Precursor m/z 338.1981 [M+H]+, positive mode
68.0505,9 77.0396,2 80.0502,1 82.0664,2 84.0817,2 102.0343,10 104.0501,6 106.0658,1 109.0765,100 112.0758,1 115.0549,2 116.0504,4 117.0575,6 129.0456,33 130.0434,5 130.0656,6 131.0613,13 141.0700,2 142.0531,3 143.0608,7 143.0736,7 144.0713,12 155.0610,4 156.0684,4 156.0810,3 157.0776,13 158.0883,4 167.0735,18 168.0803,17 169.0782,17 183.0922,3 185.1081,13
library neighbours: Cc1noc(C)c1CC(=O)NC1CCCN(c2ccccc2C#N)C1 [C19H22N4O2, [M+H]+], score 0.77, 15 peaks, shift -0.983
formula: C19H23N5O
fragments: 169.0782 C11H9N2+; 168.0803 C12H10N+; 167.0735 C12H9N+; 129.0456 C8H5N2+; 109.0765 C6H9N2+
smiles: c1(N2CCCC(NC(=O)Cc3c(C)n[nH]c3C)C2)ccccc1C#N
instrument: Bruker timsTOF Pro 2
collision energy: 60 eV
ccs: 185.3
